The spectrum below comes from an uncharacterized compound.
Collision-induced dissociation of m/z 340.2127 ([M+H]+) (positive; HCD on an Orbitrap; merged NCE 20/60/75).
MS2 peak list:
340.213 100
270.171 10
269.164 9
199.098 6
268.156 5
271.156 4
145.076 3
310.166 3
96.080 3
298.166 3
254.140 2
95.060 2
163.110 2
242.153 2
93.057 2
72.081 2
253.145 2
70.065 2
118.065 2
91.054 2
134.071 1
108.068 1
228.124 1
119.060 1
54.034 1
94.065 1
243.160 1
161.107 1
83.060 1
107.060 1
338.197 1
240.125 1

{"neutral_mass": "339.2059", "precursor_ion": "C19H26N5O+", "fragments": "270.171 C15H20N5+; 268.156 C15H18N5+; 199.098 C11H11N4+", "formula": "C19H25N5O", "rdbe": "10", "smiles": "CCCC(=O)Nc1ccc(Nc2nc(C)cc(N3CCCC3)n2)cc1"}
